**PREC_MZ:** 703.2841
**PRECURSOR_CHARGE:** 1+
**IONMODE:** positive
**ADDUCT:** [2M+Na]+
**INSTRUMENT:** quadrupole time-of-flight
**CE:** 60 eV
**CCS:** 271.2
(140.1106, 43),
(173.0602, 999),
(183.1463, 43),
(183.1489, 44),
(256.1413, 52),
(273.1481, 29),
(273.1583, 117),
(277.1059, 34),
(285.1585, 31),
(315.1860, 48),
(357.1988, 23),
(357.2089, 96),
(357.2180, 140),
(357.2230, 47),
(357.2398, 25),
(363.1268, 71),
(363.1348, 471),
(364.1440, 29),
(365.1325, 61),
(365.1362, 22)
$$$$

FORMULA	C16H24N2O4S
SMILES	CCOc1ccc(S(=O)(=O)N2CC3OCCN(C)C3C2)c(C)c1
